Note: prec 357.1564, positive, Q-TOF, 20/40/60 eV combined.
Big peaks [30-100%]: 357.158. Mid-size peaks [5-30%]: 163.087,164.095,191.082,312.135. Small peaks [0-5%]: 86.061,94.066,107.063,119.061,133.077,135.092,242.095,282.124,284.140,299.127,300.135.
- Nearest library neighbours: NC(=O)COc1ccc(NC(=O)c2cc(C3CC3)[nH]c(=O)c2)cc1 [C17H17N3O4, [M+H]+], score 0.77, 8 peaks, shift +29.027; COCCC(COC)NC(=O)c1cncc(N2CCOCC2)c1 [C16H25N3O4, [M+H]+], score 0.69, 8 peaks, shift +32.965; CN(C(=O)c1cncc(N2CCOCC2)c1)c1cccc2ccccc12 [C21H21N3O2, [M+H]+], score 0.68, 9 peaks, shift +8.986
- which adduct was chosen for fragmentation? [M+H]+
- Candidate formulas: C11H17F5N8 (-1.4 ppm), C18H20N4O4 (+1.9 ppm), C14H27F2N2O2PS (-2.2 ppm), C13H21ClN8O2 (+4.3 ppm), C20H27Cl2F (+4.9 ppm); 69 CHNOPSFCl formulas within 10 ppm
- Give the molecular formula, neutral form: C18H20N4O4
- Canonical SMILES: NC(=O)COc1ccc(NC(=O)c2cncc(N3CCOCC3)c2)cc1
- Name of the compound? N-[4-(carbamoylmethoxy)phenyl]-5-(morpholin-4-yl)pyridine-3-carboxamide
